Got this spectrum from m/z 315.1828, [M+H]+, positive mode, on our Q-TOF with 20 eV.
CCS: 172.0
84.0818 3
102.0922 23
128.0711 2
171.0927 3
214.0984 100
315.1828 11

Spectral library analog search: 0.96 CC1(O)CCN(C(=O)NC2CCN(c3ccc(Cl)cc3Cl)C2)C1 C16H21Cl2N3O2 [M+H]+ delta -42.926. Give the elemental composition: C17H22N4O2. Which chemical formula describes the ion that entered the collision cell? C17H23N4O2+. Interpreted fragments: 214.0984 C12H12N3O+, 171.0927 C11H11N2+, 102.0922 C5H12NO+. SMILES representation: O=C(NCCc1ccn(-c2ccccc2)n1)N1CCCC(O)C1.
